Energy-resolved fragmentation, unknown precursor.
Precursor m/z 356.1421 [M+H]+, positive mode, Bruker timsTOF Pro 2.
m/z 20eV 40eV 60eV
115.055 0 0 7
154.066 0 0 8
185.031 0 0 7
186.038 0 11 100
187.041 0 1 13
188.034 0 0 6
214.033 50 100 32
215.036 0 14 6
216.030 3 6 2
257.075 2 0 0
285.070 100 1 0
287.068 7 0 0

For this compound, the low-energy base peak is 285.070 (C15H13N2O2S+) and the high-energy base peak is 186.038 (C11H8NS+).
{"fragments": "285.070 C15H13N2O2S+, 214.033 C12H8NOS+, 186.038 C11H8NS+", "formula": "C19H21N3O2S", "smiles": "CN(CC(=O)N1CCCC1)C(=O)c1ccc(Sc2ccccn2)cc1"}
